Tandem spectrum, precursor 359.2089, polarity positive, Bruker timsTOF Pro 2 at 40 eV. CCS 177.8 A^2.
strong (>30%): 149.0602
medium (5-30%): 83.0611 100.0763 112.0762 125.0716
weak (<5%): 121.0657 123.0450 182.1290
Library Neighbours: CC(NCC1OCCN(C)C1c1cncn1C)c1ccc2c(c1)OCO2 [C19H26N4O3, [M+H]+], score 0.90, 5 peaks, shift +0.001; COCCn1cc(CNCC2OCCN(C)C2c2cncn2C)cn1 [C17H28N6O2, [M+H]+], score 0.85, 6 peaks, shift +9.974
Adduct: [M+H]+
Neutral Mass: 358.2005
Formula: C19H26N4O3
Diagnostic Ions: 100.0763 = methylene-morpholinium
Groups: secondary amine; tertiary amine; benzene ring; morpholine; imidazole
Smiles: CN1CCOC(CNCc2ccc3c(c2)OCCO3)C1c1cncn1C
